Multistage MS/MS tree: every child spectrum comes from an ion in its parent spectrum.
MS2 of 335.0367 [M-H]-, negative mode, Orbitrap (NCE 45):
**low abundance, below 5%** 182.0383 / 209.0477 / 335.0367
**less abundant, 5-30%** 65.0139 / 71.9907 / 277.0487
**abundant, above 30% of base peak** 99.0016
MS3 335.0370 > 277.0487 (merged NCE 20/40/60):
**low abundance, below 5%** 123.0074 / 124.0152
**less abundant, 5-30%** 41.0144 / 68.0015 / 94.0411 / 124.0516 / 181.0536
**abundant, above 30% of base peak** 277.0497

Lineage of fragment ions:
C14H12ClN4O2S- -(C2H2S)-> C12H10ClN4O2-
- Which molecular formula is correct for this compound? C14H13ClN4O2S
- Resolved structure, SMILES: O=C(CN1CCN(c2cccc(Cl)c2)C1=O)Nc1nccs1
